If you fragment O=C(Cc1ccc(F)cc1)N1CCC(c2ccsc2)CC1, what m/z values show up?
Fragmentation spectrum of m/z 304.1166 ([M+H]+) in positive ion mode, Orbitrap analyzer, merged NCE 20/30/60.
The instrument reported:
n|MZ|Int.
1|168.0841|1.00
2|304.1164|0.84
3|109.0446|0.50
4|84.0805|0.32
5|56.0492|0.15
6|55.0540|0.04
7|82.0648|0.04
